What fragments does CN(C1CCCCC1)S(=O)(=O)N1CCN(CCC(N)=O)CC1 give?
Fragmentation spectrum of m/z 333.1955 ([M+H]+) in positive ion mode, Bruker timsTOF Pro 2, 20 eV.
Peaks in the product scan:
158.129 2 <C7H16N3O+>, 163.054 3, 179.049 24, 220.076 50 <C7H14N3O3S+>, 222.074 3, 274.159 47 <C12H24N3O2S+>, 276.158 3, 333.196 100 <C14H29N4O3S+>
Ion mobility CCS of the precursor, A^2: 182.6
